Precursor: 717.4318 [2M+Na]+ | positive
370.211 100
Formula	C19H29N3O3
Instrument	Bruker timsTOF Pro 2
Collision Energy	40 eV
Ccs	267.7
